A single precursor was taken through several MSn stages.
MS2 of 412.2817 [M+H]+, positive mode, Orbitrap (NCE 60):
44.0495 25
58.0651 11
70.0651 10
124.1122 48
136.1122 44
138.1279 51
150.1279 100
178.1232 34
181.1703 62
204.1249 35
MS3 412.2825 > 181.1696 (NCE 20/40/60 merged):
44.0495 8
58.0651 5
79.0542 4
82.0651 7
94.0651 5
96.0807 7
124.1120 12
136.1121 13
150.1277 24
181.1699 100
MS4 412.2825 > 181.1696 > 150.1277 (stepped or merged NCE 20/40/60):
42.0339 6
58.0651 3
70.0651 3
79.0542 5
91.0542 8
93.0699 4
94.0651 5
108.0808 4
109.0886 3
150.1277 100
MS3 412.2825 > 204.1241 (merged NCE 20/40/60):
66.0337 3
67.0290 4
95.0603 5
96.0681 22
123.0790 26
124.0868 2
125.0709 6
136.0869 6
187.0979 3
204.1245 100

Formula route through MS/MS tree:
C22H34N7O+ -(C11H13N5O)-> C11H21N2+ -(CH5N)-> C10H16N+
C22H34N7O+ -(C12H20N2O)-> C10H14N5+
Formula	C22H33N7O
Smiles	Cc1cc(C)nc(-n2nc(C)cc2NC(=O)CN2CCCC3(CCN(C)CC3)C2)n1
